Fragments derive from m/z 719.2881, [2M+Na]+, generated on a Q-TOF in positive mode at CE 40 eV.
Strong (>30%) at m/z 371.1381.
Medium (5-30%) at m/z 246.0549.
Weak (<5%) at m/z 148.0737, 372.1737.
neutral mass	348.1485
formula	C18H21FN2O4
fragments	371.1381 C18H21FN2NaO4+
groups	carboxylic acid, amide, lactam, benzene ring, aryl fluoride
name	3-{N-cyclopropyl-1-[2-fluoro-5-(2-oxopyrrolidin-1-yl)phenyl]formamido}-2-methylpropanoic acid
smiles	CC(CN(C(=O)c1cc(N2CCCC2=O)ccc1F)C1CC1)C(=O)O
